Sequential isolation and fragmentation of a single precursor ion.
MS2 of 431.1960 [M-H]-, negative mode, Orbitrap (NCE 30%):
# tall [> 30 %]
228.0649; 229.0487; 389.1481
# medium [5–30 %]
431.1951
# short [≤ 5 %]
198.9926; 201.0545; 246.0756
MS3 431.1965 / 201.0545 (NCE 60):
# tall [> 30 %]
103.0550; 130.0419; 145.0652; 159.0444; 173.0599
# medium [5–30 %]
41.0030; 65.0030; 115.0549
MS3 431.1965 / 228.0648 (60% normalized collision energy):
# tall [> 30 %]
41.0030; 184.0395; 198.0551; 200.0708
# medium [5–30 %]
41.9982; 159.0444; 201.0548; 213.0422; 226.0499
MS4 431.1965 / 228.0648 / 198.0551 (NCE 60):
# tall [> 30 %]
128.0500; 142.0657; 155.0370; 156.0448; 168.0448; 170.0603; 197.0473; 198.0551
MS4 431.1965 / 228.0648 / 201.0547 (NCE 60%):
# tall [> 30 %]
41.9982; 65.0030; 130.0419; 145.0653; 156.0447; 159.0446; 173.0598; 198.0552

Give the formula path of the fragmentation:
C26H27N2O4-, minus C14H18N2O gives C12H9O3-
C26H27N2O4-, minus C13H17NO gives C13H10NO3-, minus CH2O gives C12H8NO2-
C26H27N2O4-, minus C13H17NO gives C13H10NO3-, minus CHN gives C12H9O3-
FORMULA: C26H28N2O4
CLASS: Phenylpropanoids and polyketides > Coumarins and derivatives
SMILES: Cc1cc(=O)oc2cc(OC(C)C)c(CCC(=O)NCCc3c[nH]c4ccccc34)cc12
